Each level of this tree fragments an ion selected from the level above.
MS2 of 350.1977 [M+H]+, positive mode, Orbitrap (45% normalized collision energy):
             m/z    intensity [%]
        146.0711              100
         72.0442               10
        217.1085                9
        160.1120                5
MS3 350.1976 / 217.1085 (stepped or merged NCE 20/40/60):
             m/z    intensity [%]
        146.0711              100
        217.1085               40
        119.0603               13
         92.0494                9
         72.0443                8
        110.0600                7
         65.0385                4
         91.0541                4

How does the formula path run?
C20H24N5O+, minus C9H11N gives C11H13N4O+
Q: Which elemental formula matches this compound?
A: C20H23N5O
Q: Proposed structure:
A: Cc1cnc2c(cnn2CC(=O)NCCN2CCc3ccccc3C2)c1
